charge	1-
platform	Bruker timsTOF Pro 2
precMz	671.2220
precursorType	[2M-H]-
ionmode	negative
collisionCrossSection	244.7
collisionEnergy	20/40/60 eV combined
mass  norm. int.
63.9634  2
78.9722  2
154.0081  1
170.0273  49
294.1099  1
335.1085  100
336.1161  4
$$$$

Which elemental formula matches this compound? C16H20N2O4S. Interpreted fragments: 170.0273 C7H8NO2S-. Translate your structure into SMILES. Cc1oc(C)c(C(=O)NCCc2ccc(S(N)(=O)=O)cc2)c1C.
